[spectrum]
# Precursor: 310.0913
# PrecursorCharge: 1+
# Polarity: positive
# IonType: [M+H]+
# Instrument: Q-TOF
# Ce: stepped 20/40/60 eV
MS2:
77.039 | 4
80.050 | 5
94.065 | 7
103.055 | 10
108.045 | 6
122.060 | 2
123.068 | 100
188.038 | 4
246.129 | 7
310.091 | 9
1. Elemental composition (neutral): C15H16FNO3S
2. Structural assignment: CC(c1ccccc1F)S(=O)(=O)Cc1ccn(C)c(=O)c1
